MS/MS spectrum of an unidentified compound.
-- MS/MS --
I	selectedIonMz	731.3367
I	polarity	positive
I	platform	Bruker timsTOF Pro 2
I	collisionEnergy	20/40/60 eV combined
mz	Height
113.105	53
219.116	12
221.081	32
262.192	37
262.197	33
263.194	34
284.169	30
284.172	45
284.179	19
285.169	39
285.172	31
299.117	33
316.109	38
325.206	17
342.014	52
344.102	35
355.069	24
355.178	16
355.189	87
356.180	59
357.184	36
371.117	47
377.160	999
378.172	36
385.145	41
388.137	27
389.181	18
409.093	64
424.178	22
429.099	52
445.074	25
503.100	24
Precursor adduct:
[2M+Na]+
What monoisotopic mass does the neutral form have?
354.1726
Precursor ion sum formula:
C32H52N8NaO6S2+
Assign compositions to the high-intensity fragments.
316.109 C14H19N3NaO2S+; 299.117 C12H19N4O3S+; 262.192 C15H24N3O+
What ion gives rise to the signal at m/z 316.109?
C14H19N3NaO2S+
Best-fit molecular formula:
C16H26N4O3S
Count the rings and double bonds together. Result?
6
Which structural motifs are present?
amide, tertiary amine, sulfonamide, benzene ring, piperazine
Structure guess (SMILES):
CCc1ccc(NC(=O)C(C)N2CCN(S(=O)(=O)NC)CC2)cc1
